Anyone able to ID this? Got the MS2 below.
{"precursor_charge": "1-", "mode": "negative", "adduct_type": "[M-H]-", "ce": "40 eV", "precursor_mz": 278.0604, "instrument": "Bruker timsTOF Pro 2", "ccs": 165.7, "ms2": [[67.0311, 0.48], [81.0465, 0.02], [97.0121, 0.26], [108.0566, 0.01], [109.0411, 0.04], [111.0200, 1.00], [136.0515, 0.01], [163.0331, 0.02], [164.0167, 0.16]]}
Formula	C12H13N3O3S
Smiles	Cc1csc(C(=O)NCCn2cnc(C(=O)O)c2)c1
Name	1-{2-[(4-methylthiophen-2-yl)formamido]ethyl}-1H-imidazole-4-carboxylic acid
